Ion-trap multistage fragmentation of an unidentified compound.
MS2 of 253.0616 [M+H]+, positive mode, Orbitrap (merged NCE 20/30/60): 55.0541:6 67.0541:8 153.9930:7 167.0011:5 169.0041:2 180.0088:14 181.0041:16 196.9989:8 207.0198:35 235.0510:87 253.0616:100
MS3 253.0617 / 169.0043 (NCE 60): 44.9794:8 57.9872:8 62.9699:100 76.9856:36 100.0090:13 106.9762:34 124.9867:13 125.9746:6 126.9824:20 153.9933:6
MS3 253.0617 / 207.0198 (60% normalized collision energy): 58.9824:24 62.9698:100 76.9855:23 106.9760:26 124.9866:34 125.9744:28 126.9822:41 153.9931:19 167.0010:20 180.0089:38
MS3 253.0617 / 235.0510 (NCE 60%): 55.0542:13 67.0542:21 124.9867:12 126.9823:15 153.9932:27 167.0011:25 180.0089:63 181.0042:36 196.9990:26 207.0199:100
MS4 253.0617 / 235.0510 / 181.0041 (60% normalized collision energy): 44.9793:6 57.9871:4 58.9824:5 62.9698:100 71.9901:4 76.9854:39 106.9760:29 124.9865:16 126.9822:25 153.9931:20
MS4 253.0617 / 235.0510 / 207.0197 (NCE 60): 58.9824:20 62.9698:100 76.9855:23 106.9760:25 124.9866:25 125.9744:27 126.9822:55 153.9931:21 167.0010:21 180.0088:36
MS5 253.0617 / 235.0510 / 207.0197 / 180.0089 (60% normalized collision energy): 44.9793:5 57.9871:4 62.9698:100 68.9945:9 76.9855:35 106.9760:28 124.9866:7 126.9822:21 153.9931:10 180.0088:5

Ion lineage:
C9H12F3N2OS+, minus C5H8O gives C4H4F3N2S+
C9H12F3N2OS+, minus C2H6O gives C7H6F3N2S+
C9H12F3N2OS+, minus H2O gives C9H10F3N2S+, minus C4H6 gives C5H4F3N2S+
C9H12F3N2OS+, minus H2O gives C9H10F3N2S+, minus C2H4 gives C7H6F3N2S+, minus CHN gives C6H5F3NS+
- Neutral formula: C9H11F3N2OS
- Structural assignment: OC1CCCN(c2ncc(C(F)(F)F)s2)C1
